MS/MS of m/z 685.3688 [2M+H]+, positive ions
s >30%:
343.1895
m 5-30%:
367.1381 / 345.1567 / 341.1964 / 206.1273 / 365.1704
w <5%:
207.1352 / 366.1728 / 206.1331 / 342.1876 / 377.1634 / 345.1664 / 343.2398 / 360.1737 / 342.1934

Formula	C17H22N6O2
Fragments	206.1273 C11H16N3O+
Smiles	Cc1ccc(C(=O)NCC2CCC(=O)N(C)C2c2cnn(C)c2)nn1
Name	6-methyl-N-{[(2S,3R)-1-methyl-2-(1-methyl-1H-pyrazol-4-yl)-6-oxopiperidin-3-yl]methyl}pyridazine-3-carboxamide
Instrument	Bruker timsTOF Pro 2
Collision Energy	20 eV
Ccs	260.8
